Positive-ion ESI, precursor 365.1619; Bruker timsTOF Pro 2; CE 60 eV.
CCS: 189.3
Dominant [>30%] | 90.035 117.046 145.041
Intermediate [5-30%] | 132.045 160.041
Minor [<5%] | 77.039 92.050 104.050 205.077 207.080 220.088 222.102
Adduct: [M+H]+
Candidate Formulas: C18H25N2O4P (-1.6 ppm), C20H20N4O3 (+3.0 ppm), C14H22F2N4O5 (-3.3 ppm), C16H25FO8 (+3.5 ppm); 78 CHNOPSFCl formulas within 10 ppm
Formula: C20H20N4O3
Precursor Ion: C20H21N4O3+
Fragments: 160.041 C9H6NO2+; 145.041 C8H5N2O+; 132.045 C8H6NO+; 117.046 C7H5N2+; 104.050 C7H6N+
Smiles: Cc1ccc(NC(=O)c2ncc3ccccn23)cc1C(=O)N1CCOCC1
